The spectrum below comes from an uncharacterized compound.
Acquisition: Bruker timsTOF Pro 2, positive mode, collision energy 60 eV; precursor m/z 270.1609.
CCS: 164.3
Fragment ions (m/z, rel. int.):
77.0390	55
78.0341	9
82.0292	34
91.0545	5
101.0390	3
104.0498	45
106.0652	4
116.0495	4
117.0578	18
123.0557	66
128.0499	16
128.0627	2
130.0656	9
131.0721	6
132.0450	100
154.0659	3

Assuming [M+H]+, subtracting the adduct gives 270.1609 - 1.0073 = 269.1536 Da for the neutral.
For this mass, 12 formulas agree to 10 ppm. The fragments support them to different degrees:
C13H20FN3O2 -1.2 ppm, 63%
C16H19N3O +3.0 ppm, 98%
C13H23N3OS -9.5 ppm, 62%
Formula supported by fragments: C16H19N3O, +3.0 ppm, RDBE 9.
Candidate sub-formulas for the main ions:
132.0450 C8H6NO+, loss of C8H14N2
123.0557 C6H7N2O+, loss of C10H13N
104.0498 C7H6N+, loss of C9H14N2O
82.0292 C4H4NO+, loss of C12H16N2
77.0390 C6H5+, loss of C10H15N3O; phenyl
Substructure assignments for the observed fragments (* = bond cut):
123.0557 *C(=O)c1cn(C)nc1C
77.0390 *c1ccccc1*
The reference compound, Cc1nn(C)cc1C(=O)N1CCCCc2ccccc21, has the formula C16H19N3O.
Heads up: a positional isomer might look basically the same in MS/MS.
